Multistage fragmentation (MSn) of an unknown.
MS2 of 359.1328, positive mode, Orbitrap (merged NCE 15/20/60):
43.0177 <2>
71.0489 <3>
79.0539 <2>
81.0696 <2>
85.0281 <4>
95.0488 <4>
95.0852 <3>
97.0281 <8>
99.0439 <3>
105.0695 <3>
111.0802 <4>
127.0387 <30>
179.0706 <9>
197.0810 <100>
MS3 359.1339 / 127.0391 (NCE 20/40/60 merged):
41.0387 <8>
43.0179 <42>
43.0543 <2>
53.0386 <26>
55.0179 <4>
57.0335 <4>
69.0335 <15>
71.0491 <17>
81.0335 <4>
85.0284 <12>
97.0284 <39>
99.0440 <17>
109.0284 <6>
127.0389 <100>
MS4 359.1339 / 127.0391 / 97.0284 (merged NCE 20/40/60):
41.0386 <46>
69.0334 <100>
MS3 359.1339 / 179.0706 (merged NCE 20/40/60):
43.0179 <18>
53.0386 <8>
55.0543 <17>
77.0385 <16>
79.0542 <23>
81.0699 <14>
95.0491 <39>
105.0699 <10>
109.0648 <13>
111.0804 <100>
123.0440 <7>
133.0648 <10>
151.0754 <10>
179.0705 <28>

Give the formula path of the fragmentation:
C16H23O9+, minus C10H16O6 gives C6H7O3+, minus CH2O gives C5H5O2+
C16H23O9+, minus C6H12O6 gives C10H11O3+
Question: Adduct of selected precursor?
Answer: [M+H]+
Question: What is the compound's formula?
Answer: C16H22O9
Question: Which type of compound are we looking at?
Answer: Organooxygen compounds / Carbohydrates and carbohydrate conjugates
Question: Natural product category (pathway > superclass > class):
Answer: Terpenoids > Monoterpenoids
Question: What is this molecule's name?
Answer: Sweroside
Question: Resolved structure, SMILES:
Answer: C=CC1C(OC2OC(CO)C(O)C(O)C2O)OC=C2C(=O)OCCC21
Question: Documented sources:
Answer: Swertia japonica, Lonicera japonica, Gentiana lutea, Swertia punicea and 72 more
